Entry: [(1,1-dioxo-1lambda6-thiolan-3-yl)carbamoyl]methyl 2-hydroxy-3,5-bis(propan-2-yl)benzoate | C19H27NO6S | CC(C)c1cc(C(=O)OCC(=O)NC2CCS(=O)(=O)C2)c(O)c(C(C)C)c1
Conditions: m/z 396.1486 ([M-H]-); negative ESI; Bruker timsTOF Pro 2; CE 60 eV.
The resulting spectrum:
INTENSE (over 30%): 177.129 [C12H17O-]
MODERATE (5 to 30%): 78.985 [CH3O2S-] 221.118 [C13H17O3-]
FAINT (up to 5%): 161.097 [C11H13O-] 162.105 [C11H14O-] 202.124 220.134 [C13H18NO2-]
CCS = 197.4
